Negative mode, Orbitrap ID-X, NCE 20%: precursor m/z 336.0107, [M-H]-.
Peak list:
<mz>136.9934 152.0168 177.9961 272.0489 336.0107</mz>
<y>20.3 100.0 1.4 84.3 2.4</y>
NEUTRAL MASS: 337.0191
PRECURSOR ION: C13H10N3O4S2-
FRAGMENTS: 272.0489 C13H10N3O2S-, 152.0168 C7H6NOS-, 136.9934 C6H3NOS-
NEUTRAL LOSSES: O2S (sulfur dioxide) to 272.0489
FORMULA: C13H11N3O4S2
RDBE: 10
CLASS: Carboxylic acids and derivatives / Amino acids, peptides, and analogues
GROUPS: amide, sulfonamide, pyridine, thiophene
SMILES: c12ccsc1C(O)=C(C(=O)Nc1ccccn1)N(C)S2(=O)=O
NAME: tenoxicam
